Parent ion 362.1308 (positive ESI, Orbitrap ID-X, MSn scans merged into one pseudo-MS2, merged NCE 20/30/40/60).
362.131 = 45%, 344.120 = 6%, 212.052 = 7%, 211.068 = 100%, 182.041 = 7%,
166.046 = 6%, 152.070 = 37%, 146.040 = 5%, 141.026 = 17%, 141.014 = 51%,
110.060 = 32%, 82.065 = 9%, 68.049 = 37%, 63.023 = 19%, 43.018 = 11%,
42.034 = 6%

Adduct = [M+H]+
Candidate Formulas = C18H17F2N3O3 (-0.8 ppm), C13H17F6N3O2 (+2.8 ppm), C21H19N3OS (-3.8 ppm); 46 CHNOPSFCl formulas within 5 ppm
Formula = C18H17F2N3O3
Precursor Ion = C18H18F2N3O3+
Fragments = 344.120 C18H16F2N3O2+; 211.068 C10H9F2N2O+; 182.041 C9H6F2NO+; 152.070 C8H10NO2+; 110.060 C6H8NO+; 82.065 C5H8N+; 68.049 C4H6N+; 43.018 C2H3O+
Neutral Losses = H2O (water) to 344.120
Groups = amide, benzene ring, aryl fluoride
Smiles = Cc1noc(C)c1CCC(=O)NCc1cc(-c2ccc(F)cc2F)on1
